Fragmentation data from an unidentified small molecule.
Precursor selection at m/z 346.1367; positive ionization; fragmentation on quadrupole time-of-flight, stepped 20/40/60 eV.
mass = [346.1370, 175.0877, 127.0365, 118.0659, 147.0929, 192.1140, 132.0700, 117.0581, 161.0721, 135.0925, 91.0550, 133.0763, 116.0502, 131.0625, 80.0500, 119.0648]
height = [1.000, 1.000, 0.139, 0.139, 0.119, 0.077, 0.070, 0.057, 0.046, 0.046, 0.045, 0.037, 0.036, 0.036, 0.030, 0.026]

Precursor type [M+H]+; M(neutral) = 346.1367 - 1.0073 = 345.1294 Da.
formula_candidates=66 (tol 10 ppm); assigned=C18H17F2N3O2; error=+1.6 ppm; rdbe=11
Main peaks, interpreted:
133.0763 C8H9N2+, loss of C10H9F2NO2
127.0365 C7H5F2+, loss of C11H13N3O2
80.0500 C5H6N+, loss of C13H12F2N2O2
Observed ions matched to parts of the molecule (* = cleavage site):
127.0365 *Cc1c(F)cccc1F
80.0500 *c1cccnc1
The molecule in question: 2-(2,6-difluorophenyl)-N-[(2S,3R)-1-methyl-5-oxo-2-(pyridin-3-yl)pyrrolidin-3-yl]acetamide (C18H17F2N3O2), SMILES CN1C(=O)CC(NC(=O)Cc2c(F)cccc2F)C1c1cccnc1.
